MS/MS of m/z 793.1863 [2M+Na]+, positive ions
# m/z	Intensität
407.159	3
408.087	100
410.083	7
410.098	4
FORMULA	C20H19NO5S
PRECURSOR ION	C40H38N2NaO10S2+
INSTRUMENT	Bruker timsTOF Pro 2
COLLISION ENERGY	60 eV
CCS	262.3
